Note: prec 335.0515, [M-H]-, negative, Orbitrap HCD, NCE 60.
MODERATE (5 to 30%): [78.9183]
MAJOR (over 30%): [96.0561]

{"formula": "C14H17BrN4O", "fragments": "96.0561 C4H6N3-, 78.9183 Br-", "smiles": "Cc1nc(C)n(C(C)CNC(=O)c2cccc(Br)c2)n1"}
